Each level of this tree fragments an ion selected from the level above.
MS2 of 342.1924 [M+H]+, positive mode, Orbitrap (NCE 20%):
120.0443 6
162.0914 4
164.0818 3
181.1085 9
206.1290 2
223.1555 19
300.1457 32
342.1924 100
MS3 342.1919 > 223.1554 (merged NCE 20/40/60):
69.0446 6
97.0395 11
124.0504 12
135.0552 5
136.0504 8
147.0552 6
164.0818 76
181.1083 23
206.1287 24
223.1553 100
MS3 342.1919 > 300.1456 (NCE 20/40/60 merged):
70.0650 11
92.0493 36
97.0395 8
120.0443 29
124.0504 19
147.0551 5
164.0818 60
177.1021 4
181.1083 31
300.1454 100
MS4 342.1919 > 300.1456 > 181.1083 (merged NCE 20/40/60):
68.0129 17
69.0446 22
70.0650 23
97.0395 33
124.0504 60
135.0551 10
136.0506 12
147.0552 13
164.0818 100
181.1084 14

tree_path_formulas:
C18H24N5O2+ -(C7H5NO)-> C11H19N4O+
C18H24N5O2+ -(C3H6)-> C15H18N5O2+ -(C7H5NO)-> C8H13N4O+
{"formula": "C18H23N5O2", "name": "N-[1-(3-PROPOXYPYRAZIN-2-YL)PYRROLIDIN-3-YL]-2-(PYRIDIN-3-YL)ACETAMIDE", "smiles": "CCCOc1nccnc1N1CCC(NC(=O)Cc2cccnc2)C1"}
